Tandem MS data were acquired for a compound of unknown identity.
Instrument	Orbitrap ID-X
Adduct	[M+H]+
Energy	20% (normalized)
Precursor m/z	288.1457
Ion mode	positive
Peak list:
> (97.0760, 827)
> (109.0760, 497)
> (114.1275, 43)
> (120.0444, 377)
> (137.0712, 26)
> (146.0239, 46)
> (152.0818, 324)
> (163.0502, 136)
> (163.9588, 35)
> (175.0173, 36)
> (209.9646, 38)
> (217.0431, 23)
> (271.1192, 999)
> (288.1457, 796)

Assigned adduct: [M+H]+. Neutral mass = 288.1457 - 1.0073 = 287.1384 Da.
How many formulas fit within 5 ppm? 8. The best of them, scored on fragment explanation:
C14H17N5O2 +0.7 ppm, 96%
C11H18FN5O3 -3.3 ppm, 61%
C9H18ClN9 +3.7 ppm, 70%
Alternative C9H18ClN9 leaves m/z 146.0239 unexplained; C14H17N5O2 annotates it as C8H4NO2+.
Result: C14H17N5O2 explains the most MS/MS signal at +0.7 ppm, RDBE 9.
The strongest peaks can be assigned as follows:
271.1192 C14H15N4O2+, loss of ammonia (H3N)
163.0502 C8H7N2O2+, loss of C6H11N3
152.0818 C7H10N3O+, loss of C7H8N2O
146.0239 C8H4NO2+, loss of C6H14N4
120.0444 C7H6NO+, loss of C7H12N4O
109.0760 C6H9N2+, loss of C8H9N3O2
97.0760 C5H9N2+, loss of C9H9N3O2
Solution: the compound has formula C14H17N5O2 and SMILES Cc1cc(CNC(=O)Nc2ccc(C(N)=O)cc2)n(C)n1.
